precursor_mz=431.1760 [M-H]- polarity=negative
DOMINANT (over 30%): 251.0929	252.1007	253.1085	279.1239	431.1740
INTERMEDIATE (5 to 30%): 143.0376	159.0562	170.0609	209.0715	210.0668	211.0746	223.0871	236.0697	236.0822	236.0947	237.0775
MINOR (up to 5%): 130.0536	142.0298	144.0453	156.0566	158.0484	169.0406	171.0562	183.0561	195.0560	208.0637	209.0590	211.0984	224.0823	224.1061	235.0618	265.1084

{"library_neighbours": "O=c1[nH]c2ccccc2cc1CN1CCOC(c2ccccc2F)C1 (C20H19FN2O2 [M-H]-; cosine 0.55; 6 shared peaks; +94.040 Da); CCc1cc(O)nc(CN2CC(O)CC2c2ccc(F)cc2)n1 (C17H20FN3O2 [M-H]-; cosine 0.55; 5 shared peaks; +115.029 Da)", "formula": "C21H28N4O4S", "fragments": "279.1239 C16H15N4O-, 253.1085 C14H13N4O-, 251.0929 C14H11N4O-", "smiles": "c1(Nc2ccnc3cc(OCCOC)c(S(=O)(=O)C(C)(C)C)cc23)n[nH]c(C)c1C", "name": "RIP2 kinase inhibitor 2", "instrument": "Orbitrap ID-X, MSn scans merged into one pseudo-MS2", "collision_energy": "merged NCE 20/40/45/60"}
